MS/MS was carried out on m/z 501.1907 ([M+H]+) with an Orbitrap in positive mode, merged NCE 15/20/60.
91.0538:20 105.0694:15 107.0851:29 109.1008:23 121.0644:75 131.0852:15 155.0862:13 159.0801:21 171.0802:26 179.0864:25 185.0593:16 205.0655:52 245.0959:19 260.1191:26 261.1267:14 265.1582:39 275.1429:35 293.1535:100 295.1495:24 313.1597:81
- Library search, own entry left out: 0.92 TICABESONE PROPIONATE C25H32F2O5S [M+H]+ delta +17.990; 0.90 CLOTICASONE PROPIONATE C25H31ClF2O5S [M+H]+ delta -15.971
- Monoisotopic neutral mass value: 500.1844
- What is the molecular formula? C25H31F3O5S
- Identify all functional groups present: ester; ketone; alcohol; thioether; steroid-type tetracycle
- Name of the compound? Fluticasone propionate
- Candidate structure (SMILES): C12CC(C)C(OC(=O)CC)(C(=O)SCF)C1(C)CC(O)C1(F)C2CC(F)C2=CC(=O)C=CC21C
